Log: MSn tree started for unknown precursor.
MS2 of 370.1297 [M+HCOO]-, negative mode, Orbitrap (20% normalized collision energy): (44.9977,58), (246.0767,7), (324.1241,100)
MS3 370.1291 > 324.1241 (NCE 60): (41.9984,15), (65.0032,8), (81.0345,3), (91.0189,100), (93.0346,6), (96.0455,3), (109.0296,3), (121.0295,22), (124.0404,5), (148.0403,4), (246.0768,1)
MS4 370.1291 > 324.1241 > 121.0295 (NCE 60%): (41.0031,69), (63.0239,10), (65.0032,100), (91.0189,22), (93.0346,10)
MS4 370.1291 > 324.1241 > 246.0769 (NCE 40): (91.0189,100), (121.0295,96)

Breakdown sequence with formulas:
C20H20NO6- -(CH2O2)-> C19H18NO4- -(C12H13NO2)-> C7H5O2-
C20H20NO6- -(CH2O2)-> C19H18NO4- -(C6H6)-> C13H12NO4-
Identify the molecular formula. C19H19NO4
SMILES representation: O=C(NCC(O)(c1ccccc1)C1CC1)c1ccc2c(c1)OCO2
